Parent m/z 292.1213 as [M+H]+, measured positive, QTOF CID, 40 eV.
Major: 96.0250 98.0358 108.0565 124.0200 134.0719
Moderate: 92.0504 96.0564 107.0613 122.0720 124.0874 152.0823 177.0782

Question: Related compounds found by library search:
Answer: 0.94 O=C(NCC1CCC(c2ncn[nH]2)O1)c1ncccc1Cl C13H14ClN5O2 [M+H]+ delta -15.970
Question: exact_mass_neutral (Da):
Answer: 291.1132
Question: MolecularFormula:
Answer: C13H14FN5O2
Question: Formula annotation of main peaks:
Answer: 152.0823 C7H10N3O+; 124.0874 C6H10N3+; 124.0200 C6H3FNO+; 96.0250 C5H3FN+
Question: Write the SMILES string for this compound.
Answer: O=C(NCC1CCC(c2ncn[nH]2)O1)c1ncccc1F
Question: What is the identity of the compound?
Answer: 3-fluoro-N-{[(2R,5S)-5-(1H-1,2,4-triazol-5-yl)oxolan-2-yl]methyl}pyridine-2-carboxamide
